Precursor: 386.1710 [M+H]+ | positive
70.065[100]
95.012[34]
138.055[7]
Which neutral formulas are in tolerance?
C20H23N3O5 (-0.1 ppm), C10H21F2N9O5 (+0.9 ppm), C15H24ClN7O3 (+2.1 ppm); 42 CHNOPSFCl formulas within 5 ppm
Give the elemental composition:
C20H23N3O5
Q: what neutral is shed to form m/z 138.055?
C13H16N2O3
Is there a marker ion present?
70.065 = pyrrolinium (proline/pyrrolidine immonium)
Deduced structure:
COc1ccc(NC(=O)C2CCCN2C(=O)C(C)NC(=O)c2ccco2)cc1
Instrument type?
Orbitrap ID-X
Energy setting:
60% (normalized)
